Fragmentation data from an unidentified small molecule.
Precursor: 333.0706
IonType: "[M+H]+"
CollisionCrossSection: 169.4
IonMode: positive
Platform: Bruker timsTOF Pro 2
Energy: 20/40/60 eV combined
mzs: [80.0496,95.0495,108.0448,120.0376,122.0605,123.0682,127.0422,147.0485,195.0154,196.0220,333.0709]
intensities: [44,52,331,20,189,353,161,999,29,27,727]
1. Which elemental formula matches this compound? C16H13FN2O3S
2. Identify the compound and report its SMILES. O=S(=O)(Nc1ccc(OC)cc1)c1ccc(F)c2ncccc12
